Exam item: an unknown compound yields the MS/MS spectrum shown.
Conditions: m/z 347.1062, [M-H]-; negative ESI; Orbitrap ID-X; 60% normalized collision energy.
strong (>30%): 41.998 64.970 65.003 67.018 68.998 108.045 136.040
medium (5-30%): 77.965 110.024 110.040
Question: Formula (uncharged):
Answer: C17H20N2O4S
Question: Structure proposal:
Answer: CNS(=O)(=O)c1cc(C(=O)N2CCC(c3ccccc3C)C2)co1
